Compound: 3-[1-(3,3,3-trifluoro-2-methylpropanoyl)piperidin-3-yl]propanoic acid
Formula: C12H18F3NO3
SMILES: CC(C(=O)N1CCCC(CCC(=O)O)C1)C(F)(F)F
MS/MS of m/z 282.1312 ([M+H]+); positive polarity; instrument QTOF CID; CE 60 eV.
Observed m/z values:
96.0812 | 100 / 81.0577 | 11 / 77.0202 | 9 / 140.1072 | 8 / 79.0548 | 8 / 80.0499 | 7 / 77.0389 | 4 / 97.0261 | 3 / 112.1126 | 3 / 81.0698 | 2 / 95.0860 | 2
Ion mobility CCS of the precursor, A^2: 153.5
